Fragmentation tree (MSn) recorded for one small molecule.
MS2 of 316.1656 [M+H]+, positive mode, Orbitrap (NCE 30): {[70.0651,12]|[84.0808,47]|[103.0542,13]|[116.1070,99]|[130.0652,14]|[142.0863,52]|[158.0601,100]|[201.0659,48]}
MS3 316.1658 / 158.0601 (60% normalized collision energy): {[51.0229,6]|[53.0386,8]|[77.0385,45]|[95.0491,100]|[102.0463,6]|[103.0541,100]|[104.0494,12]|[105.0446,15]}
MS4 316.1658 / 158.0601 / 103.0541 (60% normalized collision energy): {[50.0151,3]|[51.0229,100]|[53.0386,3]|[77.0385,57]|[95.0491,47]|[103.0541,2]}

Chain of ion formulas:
C17H22N3O3+, minus C7H14N2O2 gives C10H8NO+, minus C2HNO gives C8H7+
What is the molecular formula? C17H21N3O3
Structure, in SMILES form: COC1CCCN(C(=O)NCc2coc(-c3ccccc3)n2)C1
